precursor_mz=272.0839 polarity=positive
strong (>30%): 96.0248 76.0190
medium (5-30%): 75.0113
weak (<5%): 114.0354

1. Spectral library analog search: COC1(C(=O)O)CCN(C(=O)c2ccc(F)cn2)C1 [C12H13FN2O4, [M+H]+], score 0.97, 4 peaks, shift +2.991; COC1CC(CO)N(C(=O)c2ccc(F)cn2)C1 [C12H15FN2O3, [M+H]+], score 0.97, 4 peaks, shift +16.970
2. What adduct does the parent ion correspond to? [M+H]+
3. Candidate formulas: C14H10FN3O2 (+3.4 ppm), C9H11ClFN7 (+6.5 ppm), C9H16F2NO4P (-6.9 ppm), C11H14FN3O2S (-9.0 ppm); 26 CHNOPSFCl formulas within 10 ppm
4. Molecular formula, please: C14H10FN3O2
5. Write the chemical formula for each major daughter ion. 96.0248 C5H3FN+
6. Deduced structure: c1(F)ccc(-c2nc(-c3ccc(OC)cc3)no2)nc1
7. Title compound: 5-fluoro-2-[3-(4-methoxyphenyl)-1,2,4-oxadiazol-5-yl]pyridine
8. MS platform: Bruker timsTOF Pro 2
9. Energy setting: 60 eV
10. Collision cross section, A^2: 159.1
